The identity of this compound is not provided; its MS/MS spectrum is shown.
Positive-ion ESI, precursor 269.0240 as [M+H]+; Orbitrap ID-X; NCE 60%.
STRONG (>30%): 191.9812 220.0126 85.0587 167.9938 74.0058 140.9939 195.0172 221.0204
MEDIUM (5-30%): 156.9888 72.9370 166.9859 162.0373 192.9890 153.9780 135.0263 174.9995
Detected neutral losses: CH4S (methanethiol) to 221.0204
Chemical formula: C11H12N2S3
Q: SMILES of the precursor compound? CSc1nc2sc3c(c2c(=S)[nH]1)CCCC3
